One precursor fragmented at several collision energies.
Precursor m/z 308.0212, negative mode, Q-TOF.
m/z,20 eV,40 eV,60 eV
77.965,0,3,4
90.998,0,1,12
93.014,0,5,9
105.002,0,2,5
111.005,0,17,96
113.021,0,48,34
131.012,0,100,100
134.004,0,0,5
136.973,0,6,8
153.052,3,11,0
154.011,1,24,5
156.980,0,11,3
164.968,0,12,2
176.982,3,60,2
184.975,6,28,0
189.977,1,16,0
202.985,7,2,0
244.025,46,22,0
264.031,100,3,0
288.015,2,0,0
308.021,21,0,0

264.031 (C10H9F3NO2S-) dominates at low energy and 131.012 (C6H2F3-) at high energy.
Question: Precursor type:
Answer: [M-H]-
Question: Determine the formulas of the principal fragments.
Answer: 264.031 C10H9F3NO2S-; 244.025 C10H8F2NO2S-; 189.977 C6H2F2NO2S-; 184.975 C7HF2NOS-; 176.982 C6H3F2O2S-; 156.980 C6HF2NS-; 131.012 C6H2F3-; 113.021 C6H3F2-
Question: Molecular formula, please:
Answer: C11H10F3NO4S
Question: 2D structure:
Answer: O=C(O)C1CCN(S(=O)(=O)c2ccc(F)c(F)c2F)C1
